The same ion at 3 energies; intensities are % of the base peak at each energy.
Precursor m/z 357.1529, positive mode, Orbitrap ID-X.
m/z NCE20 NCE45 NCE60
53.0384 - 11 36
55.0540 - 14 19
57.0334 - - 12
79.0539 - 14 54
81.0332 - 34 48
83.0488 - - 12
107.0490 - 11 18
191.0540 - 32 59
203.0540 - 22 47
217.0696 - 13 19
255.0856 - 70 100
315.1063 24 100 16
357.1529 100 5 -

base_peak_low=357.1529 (C16H20F3N4O2+); base_peak_high=255.0856 (C11H10F3N4+)
Q: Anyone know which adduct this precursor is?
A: [M+H]+
Q: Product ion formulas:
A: 315.1063 C13H14F3N4O2+; 255.0856 C11H10F3N4+; 217.0696 C8H8F3N4+; 203.0540 C7H6F3N4+; 191.0540 C6H6F3N4+; 107.0490 C7H7O+; 83.0488 C5H7O+; 81.0332 C5H5O+
Q: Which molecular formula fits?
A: C16H19F3N4O2
Q: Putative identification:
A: Ketohexokinase inhibitor 1
Q: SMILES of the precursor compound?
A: c1(C(F)(F)F)cc(N2CC3C(CC(=O)O)C3C2)nc(N2CCC2C)n1
